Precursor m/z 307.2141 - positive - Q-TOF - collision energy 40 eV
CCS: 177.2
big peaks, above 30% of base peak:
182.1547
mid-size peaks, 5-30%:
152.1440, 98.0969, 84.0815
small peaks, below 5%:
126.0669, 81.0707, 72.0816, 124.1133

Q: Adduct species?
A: [M+H]+
Q: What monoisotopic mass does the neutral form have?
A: 306.2056
Q: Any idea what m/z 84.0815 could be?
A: C5H10N+
Q: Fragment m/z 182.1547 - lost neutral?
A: C5H7N3O
Q: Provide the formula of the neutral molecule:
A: C16H26N4O2
Q: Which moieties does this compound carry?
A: tertiary amine; morpholine
Q: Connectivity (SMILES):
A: CC1(C)CN(Cc2nnc3n2CCOC3)CC2(CCCC2)O1
Q: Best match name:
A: 7,7-dimethyl-9-({5H,6H,8H-[1,2,4]triazolo[3,4-c][1,4]oxazin-3-yl}methyl)-6-oxa-9-azaspiro[4.5]decane
